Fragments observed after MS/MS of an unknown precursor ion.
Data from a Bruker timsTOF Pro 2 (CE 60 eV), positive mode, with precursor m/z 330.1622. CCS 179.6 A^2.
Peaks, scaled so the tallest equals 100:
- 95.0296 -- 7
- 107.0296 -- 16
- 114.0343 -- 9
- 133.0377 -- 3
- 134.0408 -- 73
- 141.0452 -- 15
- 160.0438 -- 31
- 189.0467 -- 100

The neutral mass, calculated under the [M+H]+ assumption, is 330.1622 - 1.0073 = 329.1549 Da.
10 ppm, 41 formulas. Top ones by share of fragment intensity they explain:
C11H20FN9S +0.9 ppm, 53%
C18H20FN3O2 +2.9 ppm, 99%
C13H21ClFN7 +5.5 ppm, 77%
C13H18F3N7 -8.1 ppm, 53%
Top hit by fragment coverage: C18H20FN3O2 [+2.9 ppm, RDBE 10]
Main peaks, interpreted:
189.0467 C10H6FN2O+, loss of C8H15NO
160.0438 C9H5FN2+, loss of C9H16NO2
141.0452 C9H5N2+, loss of C9H16FNO2
95.0296 C6H4F+, loss of C12H17N3O2
The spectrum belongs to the C18H20FN3O2 compound O=C(c1ccn(-c2cccc(F)c2)n1)N1CC2CCCC2(CO)C1.
